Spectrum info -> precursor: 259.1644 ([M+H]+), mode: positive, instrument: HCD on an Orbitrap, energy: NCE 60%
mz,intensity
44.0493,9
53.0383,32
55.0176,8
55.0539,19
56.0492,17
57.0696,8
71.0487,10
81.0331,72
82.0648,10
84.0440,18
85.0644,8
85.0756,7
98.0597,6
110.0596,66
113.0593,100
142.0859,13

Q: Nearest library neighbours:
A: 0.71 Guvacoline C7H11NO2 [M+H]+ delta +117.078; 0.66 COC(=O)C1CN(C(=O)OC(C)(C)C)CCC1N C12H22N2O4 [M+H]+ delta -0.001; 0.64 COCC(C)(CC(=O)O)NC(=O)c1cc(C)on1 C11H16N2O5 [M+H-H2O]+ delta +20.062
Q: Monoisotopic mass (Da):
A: 258.1580
Q: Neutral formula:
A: C12H22N2O4
Q: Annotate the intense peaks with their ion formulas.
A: 113.0593 C6H9O2+, 110.0596 C6H8NO+, 81.0331 C5H5O+, 55.0539 C4H7+, 53.0383 C4H5+
Q: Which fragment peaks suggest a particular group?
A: 57.0696 = butyl cation
Q: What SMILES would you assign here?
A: COC(=O)C1CNCCC1NC(=O)OC(C)(C)C
